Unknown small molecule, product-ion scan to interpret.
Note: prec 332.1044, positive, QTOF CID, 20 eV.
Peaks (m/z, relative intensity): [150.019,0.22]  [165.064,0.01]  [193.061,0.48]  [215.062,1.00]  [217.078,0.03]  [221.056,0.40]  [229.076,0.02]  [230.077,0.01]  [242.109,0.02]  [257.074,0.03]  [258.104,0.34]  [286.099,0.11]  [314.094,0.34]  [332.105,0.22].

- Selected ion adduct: [M+H]+
- Neutral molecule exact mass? 331.0968
- State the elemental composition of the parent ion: C16H15FN3O4+
- Major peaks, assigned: 314.094 C16H13FN3O3+; 286.099 C15H13FN3O2+; 258.104 C14H13FN3O+; 221.056 C10H9N2O4+; 193.061 C9H9N2O3+
- What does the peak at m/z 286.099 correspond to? C15H13FN3O2+
- Neutral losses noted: H2O (water) to 314.094; CH2O2 (formic acid (or H2O + CO)) to 286.099
- Which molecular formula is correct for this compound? C16H14FN3O4
- how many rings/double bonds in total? 11
- Substructure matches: carboxylic acid; amide; benzene ring; pyridine; aryl fluoride
- Resolved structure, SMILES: CN(CC(=O)Nc1cccc(F)c1)C(=O)c1ccc(C(=O)O)nc1
